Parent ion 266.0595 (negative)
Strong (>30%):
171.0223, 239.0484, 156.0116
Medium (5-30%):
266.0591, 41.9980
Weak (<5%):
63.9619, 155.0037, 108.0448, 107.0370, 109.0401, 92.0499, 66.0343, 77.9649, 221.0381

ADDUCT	[M-H]-
NEUTRAL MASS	267.0678
FORMULA	C11H13N3O3S
PRECURSOR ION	C11H12N3O3S-
RDBE	7
CLASS	Benzene and substituted derivatives / Benzenesulfonamides
NAME	sulfisoxazole
SMILES	Cc1noc(NS(=O)(=O)c2ccc(N)cc2)c1C
INSTRUMENT	Orbitrap ID-X
COLLISION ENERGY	30% (normalized)
